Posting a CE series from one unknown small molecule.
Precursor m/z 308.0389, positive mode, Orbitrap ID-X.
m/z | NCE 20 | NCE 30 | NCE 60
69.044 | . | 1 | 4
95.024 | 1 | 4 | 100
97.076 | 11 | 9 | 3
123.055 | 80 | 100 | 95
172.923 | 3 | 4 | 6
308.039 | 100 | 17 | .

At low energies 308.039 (C13H15BrN3O+) dominates the spectrum; 95.024 (C4H3N2O+) does so at high energies.
Adduct: [M+H]+
Formula: C13H14BrN3O
Smiles: CCn1cc(C(=O)Nc2ccc(Br)c(C)c2)cn1
Name: N-(4-bromo-3-methylphenyl)-1-ethyl-1H-pyrazole-4-carboxamide
